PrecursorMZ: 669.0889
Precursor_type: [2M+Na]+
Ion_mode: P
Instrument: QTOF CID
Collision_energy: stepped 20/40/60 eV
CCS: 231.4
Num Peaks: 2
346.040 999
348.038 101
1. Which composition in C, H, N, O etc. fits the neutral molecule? C14H14ClN3O2S
